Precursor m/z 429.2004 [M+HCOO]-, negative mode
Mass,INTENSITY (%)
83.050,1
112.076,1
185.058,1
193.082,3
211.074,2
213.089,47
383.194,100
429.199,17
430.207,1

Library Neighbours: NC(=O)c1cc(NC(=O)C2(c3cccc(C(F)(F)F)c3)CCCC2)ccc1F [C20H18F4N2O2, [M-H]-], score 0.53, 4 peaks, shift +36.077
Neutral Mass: 384.2025
Formula: C20H27F3N2O2
Fragments: 383.194 C20H26F3N2O2-; 213.089 C12H12F3-; 193.082 C12H11F2-
Rdbe: 7
Smiles: C1CCCC1(CNC(=O)N1CCCC(CO)C1)c1cccc(C(F)(F)F)c1
Instrument: Bruker timsTOF Pro 2
Collision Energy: 20/40/60 eV combined
Ccs: 197.4
